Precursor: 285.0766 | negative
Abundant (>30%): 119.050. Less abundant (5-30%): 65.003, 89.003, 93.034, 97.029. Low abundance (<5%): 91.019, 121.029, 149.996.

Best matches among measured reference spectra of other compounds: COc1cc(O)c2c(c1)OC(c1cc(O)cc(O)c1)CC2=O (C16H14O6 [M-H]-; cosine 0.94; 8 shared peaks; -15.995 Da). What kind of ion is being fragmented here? [M-H]-. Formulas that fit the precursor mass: C16H14O5 (-0.9 ppm), C12H10F4N4 (-1.0 ppm), C11H14F4O4 (+3.7 ppm); 23 CHNOPSFCl formulas within 5 ppm. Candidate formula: C16H14O5. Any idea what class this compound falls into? O-methylated flavonoids. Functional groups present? ketone; phenol; methoxy; benzene ring. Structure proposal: COc1cc(O)c2c(c1)OC(c1ccc(O)cc1)CC2=O. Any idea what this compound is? Sakuranetin. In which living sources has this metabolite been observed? Piper crassinervium, Populus tremuloides and 53 more. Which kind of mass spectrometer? Orbitrap ID-X. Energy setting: 60% (normalized).
